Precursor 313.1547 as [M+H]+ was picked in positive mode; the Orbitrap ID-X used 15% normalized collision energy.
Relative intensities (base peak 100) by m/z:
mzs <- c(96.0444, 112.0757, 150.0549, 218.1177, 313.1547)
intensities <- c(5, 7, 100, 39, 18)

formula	C18H20N2O3
smiles	CC1CN(C(=O)CCn2ccccc2=O)Cc2ccccc2O1
